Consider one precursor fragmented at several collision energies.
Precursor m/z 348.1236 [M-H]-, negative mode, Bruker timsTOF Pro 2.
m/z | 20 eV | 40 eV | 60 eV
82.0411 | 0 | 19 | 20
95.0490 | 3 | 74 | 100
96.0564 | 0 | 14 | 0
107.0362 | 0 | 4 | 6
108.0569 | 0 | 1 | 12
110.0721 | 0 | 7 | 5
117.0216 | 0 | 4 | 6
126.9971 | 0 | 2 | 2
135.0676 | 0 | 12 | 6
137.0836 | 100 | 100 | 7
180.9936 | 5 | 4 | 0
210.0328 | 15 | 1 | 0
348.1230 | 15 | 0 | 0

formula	C16H20ClN5O2
smiles	CCOc1cc(Cl)ccc1CNC(=O)N1CCn2nc(C)nc2C1
